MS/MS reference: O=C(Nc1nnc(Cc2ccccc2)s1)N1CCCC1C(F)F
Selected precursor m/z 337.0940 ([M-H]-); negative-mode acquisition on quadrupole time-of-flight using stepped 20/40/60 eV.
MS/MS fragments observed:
  ProductMz  Height (%)
    100.057           2
    116.050           2
    120.020           3
    148.051          13
    168.058          13
    188.064           9
    216.024           5
    297.082          22
    317.089          56
    337.094         100
CCS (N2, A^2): 183.4
